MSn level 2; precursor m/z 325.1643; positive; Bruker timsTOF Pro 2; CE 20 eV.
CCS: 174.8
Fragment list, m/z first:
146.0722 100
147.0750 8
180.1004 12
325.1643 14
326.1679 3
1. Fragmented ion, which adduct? [M+H]+
2. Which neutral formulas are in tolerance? C11H17FN10O (-0.2 ppm), C16H19F3N4 (+2.6 ppm), C10H22ClFN8O (-5.8 ppm), C21H24OS (+6.9 ppm); 31 CHNOPSFCl formulas within 10 ppm
3. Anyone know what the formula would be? C16H19F3N4
4. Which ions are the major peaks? 180.1004 C8H13F3N+, 146.0722 C8H8N3+
5. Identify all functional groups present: secondary amine, benzene ring, trifluoromethyl
6. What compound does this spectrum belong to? N-[(4-phenyl-4H-1,2,4-triazol-3-yl)methyl]-3-(trifluoromethyl)cyclohexan-1-amine
7. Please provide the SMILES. FC(F)(F)C1CCCC(NCc2nncn2-c2ccccc2)C1
